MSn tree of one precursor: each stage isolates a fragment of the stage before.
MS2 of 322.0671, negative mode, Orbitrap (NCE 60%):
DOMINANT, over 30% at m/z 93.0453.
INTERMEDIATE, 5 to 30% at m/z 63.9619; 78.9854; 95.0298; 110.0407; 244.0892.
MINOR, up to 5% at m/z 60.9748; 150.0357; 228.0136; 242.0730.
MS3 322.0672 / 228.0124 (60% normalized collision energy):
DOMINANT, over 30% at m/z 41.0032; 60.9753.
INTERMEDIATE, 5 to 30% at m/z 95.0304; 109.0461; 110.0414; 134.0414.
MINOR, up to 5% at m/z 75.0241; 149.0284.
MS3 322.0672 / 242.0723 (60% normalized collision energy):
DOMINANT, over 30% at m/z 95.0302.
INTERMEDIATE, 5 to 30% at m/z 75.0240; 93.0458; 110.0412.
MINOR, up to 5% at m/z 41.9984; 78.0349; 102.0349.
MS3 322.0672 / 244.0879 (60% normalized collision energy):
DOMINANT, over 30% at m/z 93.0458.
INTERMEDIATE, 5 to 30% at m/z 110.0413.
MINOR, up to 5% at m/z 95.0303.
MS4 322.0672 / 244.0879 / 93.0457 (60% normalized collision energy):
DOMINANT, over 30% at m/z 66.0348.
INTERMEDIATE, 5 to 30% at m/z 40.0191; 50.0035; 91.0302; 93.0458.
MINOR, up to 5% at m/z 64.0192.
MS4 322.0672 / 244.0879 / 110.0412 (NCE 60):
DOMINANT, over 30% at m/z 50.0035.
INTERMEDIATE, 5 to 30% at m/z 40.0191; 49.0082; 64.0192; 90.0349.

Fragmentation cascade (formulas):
C14H13FN3O3S-, minus CH4O2S gives C13H9FN3O-
C14H13FN3O3S-, minus CH2O2S gives C13H11FN3O-, minus C8H6FNO gives C5H5N2-
C14H13FN3O3S-, minus CH2O2S gives C13H11FN3O-, minus C7H6N2O gives C6H5FN-
Adduct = [M-H]-
Formula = C14H14FN3O3S
Smiles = CS(=O)(=O)N(CC(=O)Nc1cccnc1)c1cccc(F)c1
